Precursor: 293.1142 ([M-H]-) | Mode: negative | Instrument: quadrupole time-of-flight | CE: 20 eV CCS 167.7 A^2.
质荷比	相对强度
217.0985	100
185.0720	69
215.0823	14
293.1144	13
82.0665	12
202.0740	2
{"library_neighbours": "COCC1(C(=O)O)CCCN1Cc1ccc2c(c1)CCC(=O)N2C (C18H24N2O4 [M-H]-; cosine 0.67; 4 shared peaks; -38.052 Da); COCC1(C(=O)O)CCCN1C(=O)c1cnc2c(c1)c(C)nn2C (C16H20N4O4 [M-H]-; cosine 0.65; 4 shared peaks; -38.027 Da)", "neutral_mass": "294.1216", "formula": "C14H18N2O5", "fragments": "217.0985 C12H13N2O2-, 215.0823 C12H11N2O2-, 185.0720 C11H9N2O-, 82.0665 C5H8N-", "name": "2-(methoxymethyl)-1-(6-methoxypyridine-3-carbonyl)pyrrolidine-2-carboxylic acid", "smiles": "COCC1(C(=O)O)CCCN1C(=O)c1ccc(OC)nc1"}
